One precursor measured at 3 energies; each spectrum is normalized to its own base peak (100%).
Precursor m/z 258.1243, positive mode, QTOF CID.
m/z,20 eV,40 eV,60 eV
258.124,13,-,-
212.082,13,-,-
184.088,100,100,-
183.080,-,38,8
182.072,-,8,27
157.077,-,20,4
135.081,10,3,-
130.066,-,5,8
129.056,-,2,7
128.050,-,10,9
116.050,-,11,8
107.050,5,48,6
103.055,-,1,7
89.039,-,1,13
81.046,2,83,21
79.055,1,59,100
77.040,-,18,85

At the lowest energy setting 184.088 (C11H10N3+) is the base peak; at the highest, 79.055 (C6H7+) is.
1. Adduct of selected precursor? [M+H]+
2. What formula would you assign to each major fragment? 212.082 C12H10N3O+; 184.088 C11H10N3+; 182.072 C11H8N3+; 116.050 C8H6N+; 107.050 C7H7O+; 89.039 C7H5+; 81.046 C4H5N2+; 79.055 C6H7+
3. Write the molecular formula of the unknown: C14H15N3O2
4. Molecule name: 2-ethoxy-2-phenyl-N-(pyrazin-2-yl)acetamide
5. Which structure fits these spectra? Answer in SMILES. CCOC(C(=O)Nc1cnccn1)c1ccccc1
